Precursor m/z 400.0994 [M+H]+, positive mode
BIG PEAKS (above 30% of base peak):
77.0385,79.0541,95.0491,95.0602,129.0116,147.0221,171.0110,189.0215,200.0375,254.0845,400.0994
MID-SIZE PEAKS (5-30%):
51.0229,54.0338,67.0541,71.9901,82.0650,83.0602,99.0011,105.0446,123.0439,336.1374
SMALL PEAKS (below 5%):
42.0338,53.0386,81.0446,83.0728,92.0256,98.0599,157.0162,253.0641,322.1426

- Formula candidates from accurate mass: C16H21N3O5S2 (-0.3 ppm), C17H20ClFN3O3P (+1.6 ppm), C11H24F2NO8PS (-1.8 ppm), C8H21Cl2F2N9OS (-3.4 ppm), C11H21F3NO9P (+3.8 ppm); 91 CHNOPSFCl formulas within 5 ppm
- From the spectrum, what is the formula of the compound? C16H21N3O5S2
- Interpreted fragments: 254.0845 C12H16NO3S+; 200.0375 C8H10NO3S+; 171.0110 C7H7O3S+; 147.0221 C4H7N2O2S+; 129.0116 C4H5N2OS+; 95.0491 C6H7O+; 79.0541 C6H7+; 77.0385 C6H5+
- Precursor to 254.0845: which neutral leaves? C4H6N2O2S
- Groups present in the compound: sulfone, methoxy, sulfonamide, benzene ring, piperidine, imidazole
- Structure, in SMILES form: COc1ccccc1S(=O)(=O)N1CCC(S(=O)(=O)c2nccn2C)CC1
- Which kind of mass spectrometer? Orbitrap ID-X, MSn scans merged into one pseudo-MS2
- Energy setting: merged NCE 20/30/40/60
